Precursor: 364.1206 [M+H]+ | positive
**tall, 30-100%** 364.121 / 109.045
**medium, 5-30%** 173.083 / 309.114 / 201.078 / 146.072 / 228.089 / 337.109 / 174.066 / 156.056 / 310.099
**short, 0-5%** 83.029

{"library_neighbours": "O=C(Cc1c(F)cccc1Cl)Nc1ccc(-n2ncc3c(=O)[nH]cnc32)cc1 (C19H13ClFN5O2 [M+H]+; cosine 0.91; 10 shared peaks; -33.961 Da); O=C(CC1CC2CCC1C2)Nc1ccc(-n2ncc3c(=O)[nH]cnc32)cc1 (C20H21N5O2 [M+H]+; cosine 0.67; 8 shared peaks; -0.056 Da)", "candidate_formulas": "C19H14FN5O2 (+0.5 ppm), C20H23Cl2NO (-6.5 ppm), C10H26ClN5O3S2 (-8.9 ppm); 94 CHNOPSFCl formulas within 10 ppm", "formula": "C19H14FN5O2", "fragments": "228.089 C11H10N5O+, 109.045 C7H6F+", "name": "2-(2-fluorophenyl)-N-(4-{4-oxo-1H,4H,5H-pyrazolo[3,4-d]pyrimidin-1-yl}phenyl)acetamide", "smiles": "c1ccc(CC(=O)Nc2ccc(-n3ncc4c(=O)[nH]cnc43)cc2)c(F)c1", "instrument": "Bruker timsTOF Pro 2", "collision_energy": "stepped 20/40/60 eV", "ccs": "194.7"}
